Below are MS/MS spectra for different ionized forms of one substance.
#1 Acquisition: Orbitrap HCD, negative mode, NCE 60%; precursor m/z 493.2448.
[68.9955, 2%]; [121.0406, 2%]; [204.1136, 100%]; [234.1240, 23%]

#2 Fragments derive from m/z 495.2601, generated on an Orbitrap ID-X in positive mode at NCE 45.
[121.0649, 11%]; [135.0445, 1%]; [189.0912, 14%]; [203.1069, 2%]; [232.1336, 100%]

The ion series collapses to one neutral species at 494.2521 from 493.2448 as [M-H]-, 494.2528 from 495.2601 as [M+H]+.
formula: C27H34N4O5
fragments: from the [M+H]+ precursor, 232.1336 C14H18NO2+, 189.0912 C12H13O2+, 121.0649 C8H9O+
smiles: O(C)c1ccc(C(=O)C2CCN(CC(=O)N(Cc3nc4c(c(=O)[nH]3)COCC4)CC3CC3)CC2)cc1
name: NVP-TNKS656
